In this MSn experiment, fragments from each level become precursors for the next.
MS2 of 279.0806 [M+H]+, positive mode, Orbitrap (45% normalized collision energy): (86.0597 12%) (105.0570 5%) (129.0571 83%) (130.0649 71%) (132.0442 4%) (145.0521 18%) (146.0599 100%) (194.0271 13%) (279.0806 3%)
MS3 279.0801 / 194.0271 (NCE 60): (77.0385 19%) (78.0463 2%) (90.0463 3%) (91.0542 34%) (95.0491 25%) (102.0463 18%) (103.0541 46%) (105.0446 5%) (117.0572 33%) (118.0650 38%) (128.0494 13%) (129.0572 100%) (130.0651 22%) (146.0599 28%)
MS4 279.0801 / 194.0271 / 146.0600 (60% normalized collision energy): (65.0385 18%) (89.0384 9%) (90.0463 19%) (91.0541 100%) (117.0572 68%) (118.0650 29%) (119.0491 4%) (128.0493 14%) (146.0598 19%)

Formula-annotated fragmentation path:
C13H15N2O3S+, minus C4H7NO gives C9H8NO2S+, minus OS gives C9H8NO+
1. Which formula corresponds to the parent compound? C13H14N2O3S
2. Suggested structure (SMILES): O=S(=O)(c1cccc2cnccc12)N1CCOCC1
